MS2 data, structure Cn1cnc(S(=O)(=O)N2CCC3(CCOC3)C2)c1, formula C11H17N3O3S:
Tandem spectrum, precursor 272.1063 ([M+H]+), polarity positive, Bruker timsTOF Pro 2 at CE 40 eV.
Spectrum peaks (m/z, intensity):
[peak(145.008, 100) peak(96.082, 16) peak(82.065, 12) peak(174.032, 11) peak(101.017, 10) peak(81.045, 7) peak(80.050, 7) peak(83.061, 6) peak(108.080, 6) peak(163.016, 5) peak(110.074, 4) peak(97.065, 4) peak(110.099, 4) peak(97.090, 3) peak(82.054, 3) peak(74.005, 3) peak(147.025, 3) peak(272.104, 3)]
Collision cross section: 162.0
